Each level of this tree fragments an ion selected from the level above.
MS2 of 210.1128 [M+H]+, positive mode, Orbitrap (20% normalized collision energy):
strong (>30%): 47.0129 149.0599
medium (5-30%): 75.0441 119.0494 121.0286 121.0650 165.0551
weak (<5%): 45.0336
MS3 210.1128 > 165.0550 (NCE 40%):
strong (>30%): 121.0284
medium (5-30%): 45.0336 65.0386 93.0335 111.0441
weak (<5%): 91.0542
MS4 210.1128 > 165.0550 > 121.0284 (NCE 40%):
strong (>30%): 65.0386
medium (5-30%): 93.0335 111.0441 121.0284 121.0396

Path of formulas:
C11H16NO3+ -(C2H7N)-> C9H9O3+ -(C2H4O)-> C7H5O2+
Formula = C11H15NO3
Smiles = CCOCCOc1ccccc1C(N)=O
Name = Etosalamide
